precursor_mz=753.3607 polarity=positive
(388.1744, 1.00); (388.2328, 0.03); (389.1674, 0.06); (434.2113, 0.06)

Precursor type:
[2M+Na]+
Q: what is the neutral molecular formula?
C20H23N5O2
Instrument:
Bruker timsTOF Pro 2
CE:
60 eV
CCS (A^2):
275.1
